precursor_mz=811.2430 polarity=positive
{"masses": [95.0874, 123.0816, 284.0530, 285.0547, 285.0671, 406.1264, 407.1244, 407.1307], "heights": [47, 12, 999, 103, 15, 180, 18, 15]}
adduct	[2M+H]+
formula	C19H23N3O3S2
fragments	95.0874 C7H11+
groups	amide, sulfonamide, benzene ring, thiazole
smiles	CN(C)S(=O)(=O)c1ccc(-c2csc(NC(=O)C3CC4CCC3C4)n2)cc1
instrument	Bruker timsTOF Pro 2
collision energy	60 eV
ccs	289.6
